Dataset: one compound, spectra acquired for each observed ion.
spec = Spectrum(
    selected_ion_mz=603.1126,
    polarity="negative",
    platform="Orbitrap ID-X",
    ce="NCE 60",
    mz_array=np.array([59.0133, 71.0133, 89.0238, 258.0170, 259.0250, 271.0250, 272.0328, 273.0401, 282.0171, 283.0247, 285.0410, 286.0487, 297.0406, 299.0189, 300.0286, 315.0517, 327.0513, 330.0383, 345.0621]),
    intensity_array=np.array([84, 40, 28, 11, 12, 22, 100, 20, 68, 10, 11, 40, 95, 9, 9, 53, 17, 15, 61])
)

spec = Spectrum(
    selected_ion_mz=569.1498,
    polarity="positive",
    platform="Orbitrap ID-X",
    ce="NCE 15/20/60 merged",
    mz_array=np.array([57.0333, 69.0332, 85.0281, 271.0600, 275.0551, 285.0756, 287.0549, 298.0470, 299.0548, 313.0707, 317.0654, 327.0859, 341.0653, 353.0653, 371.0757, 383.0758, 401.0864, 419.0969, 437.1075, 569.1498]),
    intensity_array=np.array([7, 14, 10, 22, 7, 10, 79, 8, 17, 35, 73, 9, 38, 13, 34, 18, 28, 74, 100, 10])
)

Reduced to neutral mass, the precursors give 568.1432 from 603.1126 as [M+Cl]-, 568.1425 from 569.1498 as [M+H]+.
{"formula": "C25H28O15", "fragments": "from the [M+Cl]- precursor, 345.0621 C17H13O8-, 297.0406 C16H9O6-, 282.0171 C15H6O6-, 272.0328 C14H8O6-, 59.0133 C2H3O2-", "np_class": "Shikimates and Phenylpropanoids; Xanthones; Plant xanthones", "smiles": "COc1cc2c(=O)c3c(O)c(C4OC(CO)C(O)C(O)C4OC4OCC(O)(CO)C4O)c(O)cc3oc2cc1O", "name": "Polygalaxanthone XI", "reported_from": "Polygala tenuifolia"}
